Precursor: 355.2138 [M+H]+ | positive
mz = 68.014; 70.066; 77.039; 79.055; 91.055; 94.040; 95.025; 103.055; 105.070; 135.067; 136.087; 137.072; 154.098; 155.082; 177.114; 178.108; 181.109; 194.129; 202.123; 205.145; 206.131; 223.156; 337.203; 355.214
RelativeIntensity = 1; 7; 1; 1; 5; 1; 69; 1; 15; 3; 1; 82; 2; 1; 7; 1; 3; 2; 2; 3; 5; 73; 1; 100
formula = C20H26N4O2
fragments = 223.156 C11H19N4O+, 137.072 C7H9N2O+, 95.025 C4H3N2O+
rdbe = 10
smiles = CC(C)n1cnc(C(=O)NC2CCN(C(=O)CCc3ccccc3)C2)c1
instrument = Bruker timsTOF Pro 2
collision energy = 20/40/60 eV combined
ccs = 181.7
